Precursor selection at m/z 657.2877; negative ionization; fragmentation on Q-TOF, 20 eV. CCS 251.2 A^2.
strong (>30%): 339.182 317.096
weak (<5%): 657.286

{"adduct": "[2M-H]-", "formula": "C16H19N5O3"}
